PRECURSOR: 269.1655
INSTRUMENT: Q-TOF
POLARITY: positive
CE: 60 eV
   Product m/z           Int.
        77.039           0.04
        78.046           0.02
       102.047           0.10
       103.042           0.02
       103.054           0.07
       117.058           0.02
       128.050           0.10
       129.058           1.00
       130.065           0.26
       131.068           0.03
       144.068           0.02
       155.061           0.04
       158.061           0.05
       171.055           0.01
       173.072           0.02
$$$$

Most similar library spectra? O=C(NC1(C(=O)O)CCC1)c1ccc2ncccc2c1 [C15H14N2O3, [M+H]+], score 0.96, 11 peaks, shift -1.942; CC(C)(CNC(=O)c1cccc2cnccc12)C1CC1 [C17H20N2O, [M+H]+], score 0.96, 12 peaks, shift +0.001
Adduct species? [M+H]+
MolecularFormula: C17H20N2O
Proposed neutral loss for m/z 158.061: C7H13N
Count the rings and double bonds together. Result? 9
Elucidated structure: CC(C)(CNC(=O)c1cccc2ncccc12)C1CC1
Compound: N-(2-cyclopropyl-2-methylpropyl)quinoline-5-carboxamide
